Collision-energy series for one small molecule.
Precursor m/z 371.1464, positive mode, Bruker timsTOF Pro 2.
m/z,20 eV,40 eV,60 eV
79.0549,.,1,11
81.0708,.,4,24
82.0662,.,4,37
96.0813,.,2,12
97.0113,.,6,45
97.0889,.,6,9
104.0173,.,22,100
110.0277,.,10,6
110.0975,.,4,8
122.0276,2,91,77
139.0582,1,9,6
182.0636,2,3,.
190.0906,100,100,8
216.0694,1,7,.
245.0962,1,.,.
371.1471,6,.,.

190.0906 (C8H16NO2S+) dominates at low energy and 104.0173 (C3H6NOS+) at high energy.
Adduct	[M+H]+
Fragments	190.0906 C8H16NO2S+; 122.0276 C3H8NO2S+; 104.0173 C3H6NOS+; 97.0113 C5H5S+; 96.0813 C6H10N+; 82.0662 C5H8N+; 81.0708 C6H9+; 79.0549 C6H7+
Formula	C17H26N2O3S2
Smiles	CC(C)(CNC(=O)N1CCC2(CCC2)S(=O)(=O)CC1)c1cccs1
Name	N-[2-methyl-2-(thiophen-2-yl)propyl]-5,5-dioxo-5lambda6-thia-8-azaspiro[3.6]decane-8-carboxamide
